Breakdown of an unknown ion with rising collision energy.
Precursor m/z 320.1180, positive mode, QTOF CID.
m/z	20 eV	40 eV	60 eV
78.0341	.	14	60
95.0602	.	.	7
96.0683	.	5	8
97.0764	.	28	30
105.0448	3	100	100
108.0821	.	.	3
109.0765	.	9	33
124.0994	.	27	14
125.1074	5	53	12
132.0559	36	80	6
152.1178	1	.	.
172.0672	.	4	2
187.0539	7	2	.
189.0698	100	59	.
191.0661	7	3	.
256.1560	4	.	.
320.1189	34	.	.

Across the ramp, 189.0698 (C7H13N2O2S+) is the base peak at the low end and 105.0448 (C6H5N2+) at the high end.
Q: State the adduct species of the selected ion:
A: [M+H]+
Q: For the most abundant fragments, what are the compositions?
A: 189.0698 C7H13N2O2S+; 132.0559 C7H6N3+; 125.1074 C7H13N2+; 124.0994 C7H12N2+; 109.0765 C6H9N2+; 105.0448 C6H5N2+; 97.0764 C5H9N2+; 78.0341 C5H4N+
Q: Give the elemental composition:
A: C14H17N5O2S
Q: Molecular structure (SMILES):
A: CCn1nc(C)c(S(=O)(=O)Nc2cnn3ccccc23)c1C
